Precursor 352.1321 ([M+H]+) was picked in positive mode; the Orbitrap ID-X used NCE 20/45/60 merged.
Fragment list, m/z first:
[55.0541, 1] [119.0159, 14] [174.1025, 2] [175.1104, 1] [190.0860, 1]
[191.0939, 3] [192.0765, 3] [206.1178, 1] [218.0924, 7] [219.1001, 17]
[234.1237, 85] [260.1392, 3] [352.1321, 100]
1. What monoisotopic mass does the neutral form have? 351.1253
2. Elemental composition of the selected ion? C16H22N3O4S+
3. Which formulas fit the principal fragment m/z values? 260.1392 C14H18N3O2+; 234.1237 C12H16N3O2+; 219.1001 C11H13N3O2+; 218.0924 C11H12N3O2+; 119.0159 C4H7O2S+
4. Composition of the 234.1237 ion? C12H16N3O2+
5. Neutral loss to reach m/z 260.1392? C2H4O2S
6. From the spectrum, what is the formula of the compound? C16H21N3O4S
7. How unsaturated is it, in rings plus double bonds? 8
8. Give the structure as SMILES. CC(C)c1cc(C(=O)OC)c2c(C)nn(C3CCS(=O)(=O)C3)c2n1
